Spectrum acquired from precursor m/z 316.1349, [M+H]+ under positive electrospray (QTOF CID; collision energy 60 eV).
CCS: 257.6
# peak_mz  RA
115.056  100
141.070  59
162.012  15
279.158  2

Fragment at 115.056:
C6H8FO+
Chemical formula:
C18H18FNO3
Double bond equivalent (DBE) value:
10
Groups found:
amide, alcohol, benzene ring, pyrrolidine
2D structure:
C(=O)(c1ccc(Oc2ccccc2)cc1)N1CC(F)CC1CO
Name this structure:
[(2S,4S)-4-fluoro-1-(4-phenoxybenzoyl)pyrrolidin-2-yl]methanol
